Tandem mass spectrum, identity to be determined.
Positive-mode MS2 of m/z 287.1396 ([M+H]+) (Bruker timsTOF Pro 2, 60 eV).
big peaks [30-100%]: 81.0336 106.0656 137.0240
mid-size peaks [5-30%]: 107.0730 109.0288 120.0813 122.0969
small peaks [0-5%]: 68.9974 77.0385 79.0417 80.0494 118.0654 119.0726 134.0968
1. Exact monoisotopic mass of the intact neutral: 286.1317
2. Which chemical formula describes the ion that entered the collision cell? C16H19N2O3+
3. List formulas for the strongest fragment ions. 137.0240 C7H5O3+, 106.0656 C7H8N+, 81.0336 C5H5O+
4. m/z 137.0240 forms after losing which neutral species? C9H14N2
5. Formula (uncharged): C16H18N2O3
6. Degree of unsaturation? 9
7. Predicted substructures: amide; phenol; benzene ring; pyridine
8. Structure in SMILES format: CC(C)(CNC(=O)c1ccc(O)cc1O)c1ccncc1
